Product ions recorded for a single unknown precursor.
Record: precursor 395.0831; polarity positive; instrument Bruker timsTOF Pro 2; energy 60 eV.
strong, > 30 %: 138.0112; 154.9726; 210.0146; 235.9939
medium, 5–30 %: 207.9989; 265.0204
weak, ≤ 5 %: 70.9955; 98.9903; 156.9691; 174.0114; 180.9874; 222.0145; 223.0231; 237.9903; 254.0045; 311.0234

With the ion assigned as [M+H]+, the free molecule has mass 395.0831 - 1.0073 = 394.0758.
212 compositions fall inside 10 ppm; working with C18H19ClN2O4S (+1.1 ppm; RDBE 10).
Subformula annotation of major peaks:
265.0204 C12H10ClN2OS+, loss of C6H10O3
235.9939 C11H7ClNOS+, loss of C7H13NO3
210.0146 C10H9ClNS+, loss of C8H11NO4
207.9989 C10H7ClNS+, loss of C8H13NO4
What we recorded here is 2-{1-[2-(3-chlorophenyl)-4-methyl-1,3-thiazol-5-yl]-N-(oxan-4-yl)formamido}acetic acid, with formula C18H19ClN2O4S and SMILES Cc1nc(-c2cccc(Cl)c2)sc1C(=O)N(CC(=O)O)C1CCOCC1.
